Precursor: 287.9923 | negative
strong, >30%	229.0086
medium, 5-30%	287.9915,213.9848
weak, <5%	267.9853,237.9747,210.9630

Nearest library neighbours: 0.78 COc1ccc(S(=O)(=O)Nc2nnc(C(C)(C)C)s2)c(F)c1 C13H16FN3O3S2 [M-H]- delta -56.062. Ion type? [M-H]-. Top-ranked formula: C9H8FN3O3S2. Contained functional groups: methoxy, sulfonamide, benzene ring, aryl fluoride. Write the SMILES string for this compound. COc1ccc(S(=O)(=O)Nc2nncs2)c(F)c1. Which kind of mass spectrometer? Bruker timsTOF Pro 2. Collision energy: 20 eV. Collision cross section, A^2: 157.8.
